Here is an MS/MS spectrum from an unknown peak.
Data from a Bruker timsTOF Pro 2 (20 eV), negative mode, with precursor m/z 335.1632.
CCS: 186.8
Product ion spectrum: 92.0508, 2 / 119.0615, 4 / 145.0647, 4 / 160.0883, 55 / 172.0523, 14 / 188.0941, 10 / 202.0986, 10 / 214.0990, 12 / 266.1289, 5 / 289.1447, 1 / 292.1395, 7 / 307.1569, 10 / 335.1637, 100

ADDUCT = [M-H]-
FORMULA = C18H20N6O
SMILES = Cc1ccc(NC(=O)CCCc2ccccn2)cc1-n1nnnc1C
